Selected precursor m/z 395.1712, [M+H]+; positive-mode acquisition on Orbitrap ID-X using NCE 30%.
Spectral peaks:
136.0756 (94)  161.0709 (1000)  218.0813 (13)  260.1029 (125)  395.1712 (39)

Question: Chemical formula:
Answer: C21H22N4O4
Question: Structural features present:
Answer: amide; lactam; methoxy; benzene ring; furan; pyrazole
Question: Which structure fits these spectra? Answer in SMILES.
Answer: c1ccc(OC)cc1N1CC(C(=O)NCc2cc(-c3ccco3)n(C)n2)CC1=O
